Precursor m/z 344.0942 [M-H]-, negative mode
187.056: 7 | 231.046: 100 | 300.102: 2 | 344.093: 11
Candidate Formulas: C18H16FNO5 (+0.7 ppm), C13H25ClFNO2S2 (+4.5 ppm), C12H18F3NO7 (-6.0 ppm), C15H16N5O3P (+7.0 ppm); 80 CHNOPSFCl formulas within 10 ppm
Formula: C18H16FNO5
Smiles: O=C(O)C1COCCN1C(=O)c1ccc(Oc2cccc(F)c2)cc1
Instrument: Bruker timsTOF Pro 2
Collision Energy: 20 eV
Ccs: 187.9
